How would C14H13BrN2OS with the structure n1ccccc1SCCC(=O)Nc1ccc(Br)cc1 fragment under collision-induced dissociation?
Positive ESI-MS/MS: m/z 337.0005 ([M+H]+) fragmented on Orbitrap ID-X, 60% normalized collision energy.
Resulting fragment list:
ions <- data.frame(x = c(55.0177, 93.0572, 96.0442, 112.0214, 119.0728, 146.0600, 147.0678, 169.9600, 171.9757, 183.9757, 225.9864),
  rel_int = c(13, 20, 12, 100, 2, 7, 3, 3, 6, 4, 6))
